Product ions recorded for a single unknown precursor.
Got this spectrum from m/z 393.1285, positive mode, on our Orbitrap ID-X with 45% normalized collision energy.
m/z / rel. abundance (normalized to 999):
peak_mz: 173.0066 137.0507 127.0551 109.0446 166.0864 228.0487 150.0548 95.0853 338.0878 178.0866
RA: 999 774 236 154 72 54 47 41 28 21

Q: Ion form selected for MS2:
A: [M+H]+
Q: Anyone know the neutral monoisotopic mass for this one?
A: 392.1206
Q: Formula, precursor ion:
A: C19H22FN2O4S+
Q: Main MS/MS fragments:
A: 228.0487 C10H11FNO2S+, 173.0066 C7H6FO2S+, 166.0864 C9H12NO2+, 150.0548 C8H8NO2+, 109.0446 C7H6F+
Q: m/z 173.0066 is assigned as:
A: C7H6FO2S+
Q: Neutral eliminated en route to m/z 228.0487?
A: C9H11NO2
Q: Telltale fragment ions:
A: 109.0446 = fluorobenzyl
Q: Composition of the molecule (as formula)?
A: C19H21FN2O4S
Q: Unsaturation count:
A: 10
Q: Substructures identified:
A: sulfonamide; benzene ring; pyridine; aryl fluoride
Q: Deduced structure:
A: Cc1cc(S(=O)(=O)N2CC(Oc3cc(C)n(C4CC4)c(=O)c3)C2)ccc1F
